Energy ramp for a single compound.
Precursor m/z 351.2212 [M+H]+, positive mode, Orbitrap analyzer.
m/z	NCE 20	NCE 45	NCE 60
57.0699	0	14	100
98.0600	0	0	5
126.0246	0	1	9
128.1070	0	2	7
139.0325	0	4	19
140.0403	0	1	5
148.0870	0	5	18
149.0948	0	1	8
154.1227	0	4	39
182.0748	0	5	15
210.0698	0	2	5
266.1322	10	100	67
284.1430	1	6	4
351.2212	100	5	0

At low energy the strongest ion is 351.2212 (C18H31N4OS+), but at high energy 57.0699 (C4H9+) outgrows it.
Major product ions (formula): 266.1322 C13H20N3OS+, 182.0748 C8H12N3S+, 154.1227 C9H16NO+, 139.0325 C6H7N2S+, 57.0699 C4H9+. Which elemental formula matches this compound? C18H30N4OS. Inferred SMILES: CC(C)(C)C(=O)N1CCN(c2nc(CN3CCCCC3)cs2)CC1. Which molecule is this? 2,2-DIMETHYL-1-(4-{4-[(PIPERIDIN-1-YL)METHYL]-1,3-THIAZOL-2-YL}PIPERAZIN-1-YL)PROPAN-1-ONE.
